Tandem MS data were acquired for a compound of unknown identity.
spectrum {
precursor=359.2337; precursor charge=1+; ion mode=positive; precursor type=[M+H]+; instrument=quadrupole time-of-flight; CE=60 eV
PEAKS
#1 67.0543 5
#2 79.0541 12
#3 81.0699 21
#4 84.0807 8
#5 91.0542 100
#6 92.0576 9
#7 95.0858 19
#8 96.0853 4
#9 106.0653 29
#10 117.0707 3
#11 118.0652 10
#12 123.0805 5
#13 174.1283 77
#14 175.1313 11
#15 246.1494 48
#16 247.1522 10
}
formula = C21H30N2O3
groups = carboxylic acid, amide, tertiary amine, benzene ring, piperidine
smiles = O=C(O)CCC1CCCN(C(C(=O)N2CCCCC2)c2ccccc2)C1
